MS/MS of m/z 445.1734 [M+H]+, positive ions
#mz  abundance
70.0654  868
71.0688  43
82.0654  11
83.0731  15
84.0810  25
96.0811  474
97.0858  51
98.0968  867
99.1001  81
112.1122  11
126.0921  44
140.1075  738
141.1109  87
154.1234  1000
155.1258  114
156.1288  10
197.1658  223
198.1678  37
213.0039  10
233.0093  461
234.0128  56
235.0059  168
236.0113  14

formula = C19H24ClF3N6O
fragments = 154.1234 C9H16NO+; 140.1075 C8H14NO+; 98.0968 C6H12N+; 96.0811 C6H10N+; 70.0654 C4H8N+
diagnostic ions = 84.0810 = tetrahydropyridinium (piperidine type)
smiles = CC1COCCN1C1CCN(Cc2nnnn2-c2ccc(Cl)cc2C(F)(F)F)CC1
instrument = Bruker timsTOF Pro 2
collision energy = 40 eV
ccs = 195.8
